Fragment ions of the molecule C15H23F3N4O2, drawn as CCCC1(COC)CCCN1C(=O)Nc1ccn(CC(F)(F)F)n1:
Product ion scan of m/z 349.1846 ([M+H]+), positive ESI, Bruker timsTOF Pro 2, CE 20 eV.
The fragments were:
peak(317.1588, 100) [C14H20F3N4O+]  peak(349.1850, 63) [C15H24F3N4O2+]  peak(126.1288, 53) [C8H16N+]  peak(158.1551, 30) [C9H20NO+]  peak(184.1344, 16) [C10H18NO2+]  peak(192.0394, 11) [C6H5F3N3O+]
peak(221.0655, 10) [C7H8F3N4O+]  peak(209.0659, 9) [C6H8F3N4O+]  peak(166.0599, 8) [C5H7F3N3+]  peak(109.1023, 6) [C8H13+]
CCS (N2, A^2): 176.2
